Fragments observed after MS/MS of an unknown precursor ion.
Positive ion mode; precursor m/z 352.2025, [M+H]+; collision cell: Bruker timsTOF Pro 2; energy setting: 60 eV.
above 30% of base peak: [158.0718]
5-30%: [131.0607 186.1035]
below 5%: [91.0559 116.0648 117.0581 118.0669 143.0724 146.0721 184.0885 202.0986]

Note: [M+H]+ assumed; M = 352.2025 - 1.0073 = 351.1952 Da.
Taking C21H25N3O2 from the 34 candidates at 10 ppm (+1.6 ppm error, RDBE 11).
Taking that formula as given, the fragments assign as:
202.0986 C11H12N3O+, loss of C10H14O
186.1035 C11H12N3+, loss of C10H14O2
158.0718 C9H8N3+, loss of C12H18O2
146.0721 C8H8N3+, loss of C13H18O2
Solution: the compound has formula C21H25N3O2 and SMILES CC(C)(C)c1ccc(OCC(O)Cn2nccc2-c2cccnc2)cc1.
